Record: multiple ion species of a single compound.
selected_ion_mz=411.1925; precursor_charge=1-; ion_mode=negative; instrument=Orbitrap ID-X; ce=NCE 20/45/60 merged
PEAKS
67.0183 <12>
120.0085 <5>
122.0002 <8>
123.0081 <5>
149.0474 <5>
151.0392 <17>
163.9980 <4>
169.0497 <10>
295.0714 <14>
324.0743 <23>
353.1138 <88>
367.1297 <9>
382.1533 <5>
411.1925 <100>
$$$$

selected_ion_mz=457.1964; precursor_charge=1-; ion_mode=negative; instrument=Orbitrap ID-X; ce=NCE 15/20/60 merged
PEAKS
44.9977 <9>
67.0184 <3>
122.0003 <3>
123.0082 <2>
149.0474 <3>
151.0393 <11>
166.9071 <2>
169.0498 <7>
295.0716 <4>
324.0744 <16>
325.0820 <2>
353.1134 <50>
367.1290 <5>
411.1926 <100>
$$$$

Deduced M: 412.1998 from 411.1925 as [M-H]-, 412.1982 from 457.1964 as [M+HCOO]-.
Which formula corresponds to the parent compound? C23H28N2O5. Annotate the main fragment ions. from the [M-H]- precursor, 382.1533 C21H22N2O5-; 367.1297 C20H19N2O5-; 353.1138 C19H17N2O5-; 67.0183 C4H3O-. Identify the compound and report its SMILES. CCOc1cc(C(=O)Nc2cccc(N3CCCC3=O)c2)cc(OCC)c1OCC.
